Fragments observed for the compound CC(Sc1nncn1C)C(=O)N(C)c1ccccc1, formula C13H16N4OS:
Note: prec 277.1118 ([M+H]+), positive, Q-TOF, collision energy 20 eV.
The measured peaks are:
high (> 30 %): [170.0389 [C6H8N3OS+]]
mid (5–30 %): [134.0972 [C9H12N+] 142.0440 [C5H8N3S+] 162.0921 [C10H12NO+] 277.1126 [C13H17N4OS+]]
low (≤ 5 %): [105.0708]
Ion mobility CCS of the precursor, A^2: 161.1
